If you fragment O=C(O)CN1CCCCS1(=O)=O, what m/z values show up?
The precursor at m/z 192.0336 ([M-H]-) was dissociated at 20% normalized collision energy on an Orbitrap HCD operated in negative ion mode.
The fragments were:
intense, above 30% of base peak: 63.9620 192.0333
moderate, 5-30%: 64.9698 126.0557 128.0713 148.0434
